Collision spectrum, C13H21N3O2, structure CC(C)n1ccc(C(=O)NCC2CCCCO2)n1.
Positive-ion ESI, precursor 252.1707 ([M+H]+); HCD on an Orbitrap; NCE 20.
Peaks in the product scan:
[81.0699,7]
[99.0805,11]
[137.0712,10]
[154.0976,31]
[155.0816,36]
[166.0977,3]
[234.1605,11]
[252.1710,100]
